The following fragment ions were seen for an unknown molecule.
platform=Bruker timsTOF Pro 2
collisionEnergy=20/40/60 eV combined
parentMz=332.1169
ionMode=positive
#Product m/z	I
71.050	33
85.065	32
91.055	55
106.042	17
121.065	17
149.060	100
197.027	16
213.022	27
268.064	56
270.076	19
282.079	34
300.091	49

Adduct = [M+H]+
Formula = C14H21NO6S
Smiles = COCC(CCO)NS(=O)(=O)c1cccc(C(=O)OC)c1C
